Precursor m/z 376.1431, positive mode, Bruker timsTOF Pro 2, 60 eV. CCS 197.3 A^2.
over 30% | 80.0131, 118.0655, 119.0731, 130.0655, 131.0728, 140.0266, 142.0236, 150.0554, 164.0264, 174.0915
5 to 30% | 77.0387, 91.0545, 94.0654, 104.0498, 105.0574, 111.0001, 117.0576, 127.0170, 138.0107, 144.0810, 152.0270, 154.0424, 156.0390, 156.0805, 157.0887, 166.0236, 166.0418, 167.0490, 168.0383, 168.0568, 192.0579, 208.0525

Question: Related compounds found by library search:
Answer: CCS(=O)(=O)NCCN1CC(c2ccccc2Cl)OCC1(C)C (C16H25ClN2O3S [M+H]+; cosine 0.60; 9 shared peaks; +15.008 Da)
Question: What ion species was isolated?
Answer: [M+H]+
Question: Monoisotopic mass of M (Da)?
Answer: 375.1350
Question: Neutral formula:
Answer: C19H22ClN3O3
Question: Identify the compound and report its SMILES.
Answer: O=C(NCC1CN(c2ccc(Cl)cc2)CCO1)c1onc2c1CCCC2
Question: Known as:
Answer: N-{[4-(4-chlorophenyl)morpholin-2-yl]methyl}-4,5,6,7-tetrahydro-2,1-benzoxazole-3-carboxamide
